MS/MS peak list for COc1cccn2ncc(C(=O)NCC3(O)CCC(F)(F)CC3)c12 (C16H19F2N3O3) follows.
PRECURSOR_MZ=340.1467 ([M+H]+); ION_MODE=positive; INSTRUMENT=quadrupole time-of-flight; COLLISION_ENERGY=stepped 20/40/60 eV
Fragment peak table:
#mz	Rel. Int.	assignment
175.0506	1.000	C9H7N2O2+
160.0271	0.265	C8H4N2O2+
322.1365	0.105	C16H18F2N3O2+
132.0322	0.082	C7H4N2O+
340.1477	0.051	C16H20F2N3O3+
104.0370	0.041	C6H4N2+
302.1303	0.020	C16H17FN3O2+
Ion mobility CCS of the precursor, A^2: 177.7
